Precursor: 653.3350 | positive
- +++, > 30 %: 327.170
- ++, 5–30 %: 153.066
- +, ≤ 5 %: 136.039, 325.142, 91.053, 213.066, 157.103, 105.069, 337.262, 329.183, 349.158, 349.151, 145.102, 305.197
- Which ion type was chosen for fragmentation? [2M+H]+
- Anyone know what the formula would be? C19H22N2O3
- Top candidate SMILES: C(NC(=O)c1ccn(C)c(=O)c1)C1(c2ccccc2)CCOCC1
- Which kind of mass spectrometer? Bruker timsTOF Pro 2
- Energy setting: stepped 20/40/60 eV
- Collision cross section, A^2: 257.4
